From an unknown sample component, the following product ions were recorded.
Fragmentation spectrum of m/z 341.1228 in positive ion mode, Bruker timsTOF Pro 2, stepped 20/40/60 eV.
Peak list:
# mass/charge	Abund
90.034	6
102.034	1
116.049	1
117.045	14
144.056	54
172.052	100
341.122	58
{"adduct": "[M+H]+", "formula": "C15H15F3N4O2", "smiles": "O=C(c1cccc(-c2ncn[nH]2)c1)N1CCCC(O)(C(F)(F)F)C1", "name": "1-[3-(1H-1,2,4-triazol-5-yl)benzoyl]-3-(trifluoromethyl)piperidin-3-ol"}
